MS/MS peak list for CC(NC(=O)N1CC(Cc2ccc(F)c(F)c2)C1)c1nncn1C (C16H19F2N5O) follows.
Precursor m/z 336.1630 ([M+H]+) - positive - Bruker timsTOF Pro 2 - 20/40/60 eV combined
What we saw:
mass: 84.0567; 110.0723; 127.0370; 147.0613; 153.0785; 165.0523; 167.0678; 184.0944; 336.1638
RelativeIntensity: 8; 60; 14; 2; 100; 2; 16; 22; 24
assignment: C3H6N3+; -; C7H5F2+; -; C6H9N4O+; C10H7F2+; C10H9F2+; C10H12F2N+; C16H20F2N5O+
